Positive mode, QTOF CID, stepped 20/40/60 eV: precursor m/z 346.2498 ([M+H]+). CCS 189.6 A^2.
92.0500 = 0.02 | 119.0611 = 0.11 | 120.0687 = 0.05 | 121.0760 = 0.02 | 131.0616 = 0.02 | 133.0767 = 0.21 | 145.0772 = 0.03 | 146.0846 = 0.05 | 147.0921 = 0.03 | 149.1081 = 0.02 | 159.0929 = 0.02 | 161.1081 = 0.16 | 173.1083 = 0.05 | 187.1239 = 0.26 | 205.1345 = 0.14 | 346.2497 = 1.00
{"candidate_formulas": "C20H31N3O2 (+2.6 ppm), C19H36ClNO2 (-2.7 ppm), C15H31F4N3O (+6.4 ppm), C25H31N (-9.1 ppm); 14 CHNOPSFCl formulas within 10 ppm", "formula": "C20H31N3O2", "groups": "amide; alcohol; aniline nitrogen; benzene ring; piperidine", "smiles": "O=C(CNc1ccccc1N1CCC(O)CC1)NCC1CCCCC1"}
